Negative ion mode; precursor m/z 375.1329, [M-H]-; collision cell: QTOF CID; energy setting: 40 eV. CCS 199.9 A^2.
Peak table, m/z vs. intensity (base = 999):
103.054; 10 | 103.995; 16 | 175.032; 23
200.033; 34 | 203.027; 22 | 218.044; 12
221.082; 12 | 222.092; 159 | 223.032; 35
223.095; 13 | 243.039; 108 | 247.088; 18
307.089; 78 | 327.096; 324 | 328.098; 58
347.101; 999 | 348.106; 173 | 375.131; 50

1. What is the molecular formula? C20H19F3N2O2
2. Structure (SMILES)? O=C(NCC(F)(F)F)c1ccc(NC(=O)c2ccc(C3CCC3)cc2)cc1
3. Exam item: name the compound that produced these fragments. 4-cyclobutyl-N-{4-[(2,2,2-trifluoroethyl)carbamoyl]phenyl}benzamide
